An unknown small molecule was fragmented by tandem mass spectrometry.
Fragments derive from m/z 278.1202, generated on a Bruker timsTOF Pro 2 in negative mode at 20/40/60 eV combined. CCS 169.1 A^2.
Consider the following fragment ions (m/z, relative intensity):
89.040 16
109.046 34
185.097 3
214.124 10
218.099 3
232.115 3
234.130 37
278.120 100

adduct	[M-H]-
formula	C15H18FNO3
groups	carboxylic acid; amide; benzene ring; piperidine; aryl fluoride
smiles	Cc1c(F)cccc1C(=O)N1CCC(C(=O)O)C(C)C1
